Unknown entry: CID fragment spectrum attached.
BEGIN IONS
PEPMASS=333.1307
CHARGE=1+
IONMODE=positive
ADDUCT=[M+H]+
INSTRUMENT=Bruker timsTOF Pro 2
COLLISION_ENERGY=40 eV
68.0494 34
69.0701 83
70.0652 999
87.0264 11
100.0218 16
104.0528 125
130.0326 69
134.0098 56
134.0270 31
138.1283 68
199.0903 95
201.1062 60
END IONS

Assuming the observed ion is [M+H]+, M is 333.1307 - 1.0073 = 332.1234 Da.
10 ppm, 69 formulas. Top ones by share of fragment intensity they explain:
C12H18F2N6OS +1.0 ppm, 100%
C14H24N2O3S2 +1.8 ppm, 100%
C10H23F2N4O2PS -4.0 ppm, 100%
Fragment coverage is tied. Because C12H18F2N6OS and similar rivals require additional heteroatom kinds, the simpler C14H24N2O3S2 is chosen (+1.8 ppm; RDBE 4).
Annotated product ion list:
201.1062 C9H17N2OS+, loss of C5H8O2S
199.0903 C9H15N2OS+, loss of C5H10O2S
138.1283 C9H16N+, loss of C5H9NO3S2
134.0270 C4H8NO2S+, loss of C10H17NOS
130.0326 C5H8NOS+, loss of C9H17NO2S
104.0528 C4H10NS+, loss of C10H15NO3S
70.0652 C4H8N+, loss of C10H17NO3S2; pyrrolinium (proline/pyrrolidine immonium)
69.0701 C5H9+, loss of C9H16N2O3S2
68.0494 C4H6N+, loss of C10H19NO3S2
Which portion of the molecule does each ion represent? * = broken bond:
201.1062 *N1CCCC1C(=O)N1CCSCC1
199.0903 *N1CCCC1C(=O)N1CCSCC1
134.0270 *C1CCCN1S(*)(=O)=O
130.0326 *C(=O)N1CCSCC1
This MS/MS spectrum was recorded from C1(S(=O)(=O)N2CCCC2C(=O)N2CCSCC2)CCCC1, which has the formula C14H24N2O3S2.
